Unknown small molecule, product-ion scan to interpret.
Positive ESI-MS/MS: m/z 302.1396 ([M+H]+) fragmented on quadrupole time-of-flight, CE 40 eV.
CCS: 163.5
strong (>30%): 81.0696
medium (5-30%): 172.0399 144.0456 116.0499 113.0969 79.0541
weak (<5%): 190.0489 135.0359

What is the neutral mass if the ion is [M+H]+? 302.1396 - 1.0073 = 301.1323 Da.
Formula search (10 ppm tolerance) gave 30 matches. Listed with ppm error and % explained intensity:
C17H19NO4 +3.0 ppm, 99%
C15H16FN5O -5.2 ppm, 99%
C11H20N5O3P +6.5 ppm, 97%
Equal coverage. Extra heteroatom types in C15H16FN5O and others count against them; C17H19NO4 stands (+3.0 ppm, RDBE 9).
Interpreting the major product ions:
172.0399 C10H6NO2+, loss of C7H14O2
144.0456 C9H6NO+, loss of C8H14O3
116.0499 C8H6N+, loss of C9H14O4
113.0969 C7H13O+, loss of C10H7NO3
81.0696 C6H9+, loss of C11H11NO4
79.0541 C6H7+, loss of C11H13NO4
Parts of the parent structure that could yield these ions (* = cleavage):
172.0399 *C(=O)c1coc(-c2ccccc2)n1
144.0456 *c1coc(-c2ccccc2)n1
113.0969 *C1CCCCC1OC
81.0696 *C1CCCCC1*
Solution: 2-methoxycyclohexyl 2-phenyl-1,3-oxazole-4-carboxylate (C17H19NO4), SMILES COC1CCCCC1OC(=O)c1coc(-c2ccccc2)n1.
